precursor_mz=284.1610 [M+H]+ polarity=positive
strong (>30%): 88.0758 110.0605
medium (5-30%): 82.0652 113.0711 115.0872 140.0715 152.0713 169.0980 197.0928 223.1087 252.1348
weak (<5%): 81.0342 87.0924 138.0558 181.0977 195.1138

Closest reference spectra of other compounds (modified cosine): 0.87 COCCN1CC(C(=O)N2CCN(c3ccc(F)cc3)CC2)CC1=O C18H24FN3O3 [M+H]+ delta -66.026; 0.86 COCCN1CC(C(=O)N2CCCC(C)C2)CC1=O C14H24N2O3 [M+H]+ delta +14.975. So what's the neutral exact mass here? 283.1532. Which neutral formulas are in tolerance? C13H21N3O4 (+1.8 ppm), C16H20F3N (-3.7 ppm), C8H22ClN7O2 (+4.8 ppm), C11H26FN3S2 (-5.3 ppm), C13H21F4NO (-7.8 ppm); 16 CHNOPSFCl formulas within 10 ppm. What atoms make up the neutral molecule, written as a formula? C13H21N3O4. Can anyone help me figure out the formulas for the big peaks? 252.1348 C12H18N3O3+; 197.0928 C9H13N2O3+; 110.0605 C6H8NO+; 88.0758 C4H10NO+; 82.0652 C5H8N+. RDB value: 5. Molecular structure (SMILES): COCCN1CC(C(=O)N2CCCNC(=O)C2)CC1=O. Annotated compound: 4-[1-(2-methoxyethyl)-5-oxopyrrolidine-3-carbonyl]-1,4-diazepan-2-one. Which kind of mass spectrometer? Bruker timsTOF Pro 2. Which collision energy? 40 eV. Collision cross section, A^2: 163.1.
